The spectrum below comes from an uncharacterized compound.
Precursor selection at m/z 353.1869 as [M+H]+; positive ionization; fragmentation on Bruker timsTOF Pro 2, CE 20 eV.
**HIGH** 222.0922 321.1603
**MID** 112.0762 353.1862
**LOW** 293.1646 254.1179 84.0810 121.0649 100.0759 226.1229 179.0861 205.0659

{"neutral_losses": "CH4O (methanol) to 321.1603", "formula": "C21H24N2O3", "groups": "amide; lactam; methoxy; benzene ring", "smiles": "c1(C(OC)C(=O)Nc2cccc(CN3CCCCC3=O)c2)ccccc1"}
